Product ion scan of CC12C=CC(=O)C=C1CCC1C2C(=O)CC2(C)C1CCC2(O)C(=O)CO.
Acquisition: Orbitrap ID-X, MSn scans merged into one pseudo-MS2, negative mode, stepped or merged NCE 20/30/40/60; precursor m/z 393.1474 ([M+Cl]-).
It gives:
strong (>30%): 123.045 [C7H7O2-] 149.060 [C9H9O2-] 327.159 [C20H23O4-] 393.147
medium (5-30%): 122.037 [C7H6O2-] 135.045 [C8H7O2-] 136.052 [C8H8O2-] 137.060 [C8H9O2-] 187.076 [C12H11O2-] 201.091 [C13H13O2-] 203.107 [C13H15O2-] 270.125 284.141 [C18H20O3-] 285.149 [C18H21O3-] 299.164 [C19H23O3-] 324.136 [C20H20O4-]
weak (<5%): 57.034 [C3H5O-] 108.021 [C6H4O2-] 121.066 [C8H9O-] 145.066 [C10H9O-]
